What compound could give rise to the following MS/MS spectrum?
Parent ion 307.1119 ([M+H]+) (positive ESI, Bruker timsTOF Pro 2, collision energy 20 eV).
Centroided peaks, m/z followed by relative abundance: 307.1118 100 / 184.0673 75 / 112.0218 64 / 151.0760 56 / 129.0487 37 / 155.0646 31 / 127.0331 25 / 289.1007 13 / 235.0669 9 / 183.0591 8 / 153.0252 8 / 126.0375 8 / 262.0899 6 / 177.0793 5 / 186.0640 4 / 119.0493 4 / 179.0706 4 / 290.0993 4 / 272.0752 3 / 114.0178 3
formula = C15H18N2O3S
smiles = COc1ccc(OC(C)C(=O)NCc2nc(C)cs2)cc1
